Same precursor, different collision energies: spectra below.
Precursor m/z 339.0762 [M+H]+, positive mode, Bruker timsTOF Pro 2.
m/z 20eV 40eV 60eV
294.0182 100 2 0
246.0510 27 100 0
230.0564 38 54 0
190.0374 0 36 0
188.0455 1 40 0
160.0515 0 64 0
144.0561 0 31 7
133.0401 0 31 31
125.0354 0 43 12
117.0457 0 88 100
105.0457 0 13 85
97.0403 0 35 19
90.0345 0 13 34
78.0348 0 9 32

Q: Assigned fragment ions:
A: 294.0182 C11H8N3O5S+, 230.0564 C11H8N3O3+, 188.0455 C9H6N3O2+, 97.0403 C4H5N2O+, 90.0345 C6H4N+
Q: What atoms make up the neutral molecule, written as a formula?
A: C13H14N4O5S
Q: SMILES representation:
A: Cc1nc(Cn2c(=O)oc3cc(S(=O)(=O)N(C)C)ccc32)no1
